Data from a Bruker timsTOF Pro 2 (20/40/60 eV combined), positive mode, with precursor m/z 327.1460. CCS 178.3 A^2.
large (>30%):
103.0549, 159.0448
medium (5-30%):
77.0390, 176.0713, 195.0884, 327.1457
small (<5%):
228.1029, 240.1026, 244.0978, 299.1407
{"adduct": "[M+H]+", "formula": "C17H18N4O3", "smiles": "Cc1ccc2oc(C(=O)N3CCC(O)(Cn4ccnn4)C3)cc2c1"}
